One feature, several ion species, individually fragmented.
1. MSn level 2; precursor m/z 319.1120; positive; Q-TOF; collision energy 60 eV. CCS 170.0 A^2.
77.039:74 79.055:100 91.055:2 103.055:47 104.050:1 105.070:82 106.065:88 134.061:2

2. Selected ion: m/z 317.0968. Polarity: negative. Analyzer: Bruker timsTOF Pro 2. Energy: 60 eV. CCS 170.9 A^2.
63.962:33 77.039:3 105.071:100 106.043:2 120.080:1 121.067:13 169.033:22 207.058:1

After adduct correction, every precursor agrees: 318.1047 from 319.1120 as [M+H]+; 318.1041 from 317.0968 as [M-H]-.
FORMULA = C16H18N2O3S
FRAGMENTS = from the [M-H]- precursor, 169.033 C8H9O2S-; 121.067 C8H9O-; 105.071 C8H9-; 63.962 O2S-
SMILES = Cc1ccc(S(=O)(=O)NC(C(N)=O)c2ccccc2)c(C)c1
